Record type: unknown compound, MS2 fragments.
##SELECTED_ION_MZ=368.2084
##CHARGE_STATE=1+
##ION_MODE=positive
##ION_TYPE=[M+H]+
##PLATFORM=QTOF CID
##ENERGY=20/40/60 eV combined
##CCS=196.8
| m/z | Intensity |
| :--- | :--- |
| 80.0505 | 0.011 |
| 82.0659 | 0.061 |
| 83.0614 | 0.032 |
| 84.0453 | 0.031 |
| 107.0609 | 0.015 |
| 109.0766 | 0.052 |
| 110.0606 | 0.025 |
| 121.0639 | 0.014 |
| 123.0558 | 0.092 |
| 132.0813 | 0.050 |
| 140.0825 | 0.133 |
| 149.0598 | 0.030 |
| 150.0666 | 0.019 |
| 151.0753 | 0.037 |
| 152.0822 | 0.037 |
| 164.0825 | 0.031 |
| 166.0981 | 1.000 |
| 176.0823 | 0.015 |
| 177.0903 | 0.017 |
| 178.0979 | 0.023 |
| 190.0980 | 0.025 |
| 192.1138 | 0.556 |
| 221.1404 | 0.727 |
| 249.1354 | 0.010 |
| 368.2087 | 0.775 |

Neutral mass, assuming [M+H]+: 368.2084 - 1.0073 = 367.2011 Da.
Taking C20H25N5O2 from the 34 candidates at 10 ppm (+0.8 ppm error, RDBE 11).
Fragment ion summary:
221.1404 C11H17N4O+, loss of C9H9NO
192.1138 C10H14N3O+, loss of C10H12N2O
166.0981 C8H12N3O+, loss of C12H14N2O
152.0822 C7H10N3O+, loss of C13H16N2O
140.0825 C6H10N3O+, loss of C14H16N2O
132.0813 C9H10N+, loss of C11H16N4O2
123.0558 C6H7N2O+, loss of C14H19N3O
109.0766 C6H9N2+, loss of C14H17N3O2
82.0659 C5H8N+, loss of C15H18N4O2
Q: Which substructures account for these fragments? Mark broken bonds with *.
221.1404 *CN1CCN(c2nc(C)cc(OC)n2)CC1
192.1138 *CCN(CC*)c1nc(C)cc(OC)n1
123.0558 *c1nc(C)cc(OC)n1
The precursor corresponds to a C20H25N5O2 species with structure COc1cc(C)nc(N2CCN(CC(=O)N3CCc4ccccc43)CC2)n1.
